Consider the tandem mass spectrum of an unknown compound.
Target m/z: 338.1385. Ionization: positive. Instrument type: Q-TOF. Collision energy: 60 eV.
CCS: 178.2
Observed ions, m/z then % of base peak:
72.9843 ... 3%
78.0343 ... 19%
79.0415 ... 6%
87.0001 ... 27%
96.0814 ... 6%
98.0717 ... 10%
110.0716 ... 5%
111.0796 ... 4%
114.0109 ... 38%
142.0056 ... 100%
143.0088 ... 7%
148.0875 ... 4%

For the [M+H]+ case the neutral comes to 338.1385 - 1.0073 = 337.1312 Da.
Accurate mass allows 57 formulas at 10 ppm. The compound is C15H20ClN5O2 (+2.0 ppm, 8 rings plus double bonds).
Key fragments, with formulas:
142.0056 C6H5ClNO+, loss of C9H16N4O
114.0109 C5H5ClN+, loss of C10H16N4O2
98.0717 C4H8N3+, loss of C11H13ClN2O2
96.0814 C6H10N+, loss of C9H11ClN4O2
78.0343 C5H4N+, loss of C10H17ClN4O2
Matched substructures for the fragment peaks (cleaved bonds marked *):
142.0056 *C(=O)c1cc(Cl)cn1C
114.0109 *c1cc(Cl)cn1C
98.0717 *Cc1nncn1C
78.0343 *c1cc(*)n(C)c1
Everything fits Cn1cc(Cl)cc1C(=O)N1CCCC(O)(Cc2nncn2C)C1, a C15H20ClN5O2 molecule.
Without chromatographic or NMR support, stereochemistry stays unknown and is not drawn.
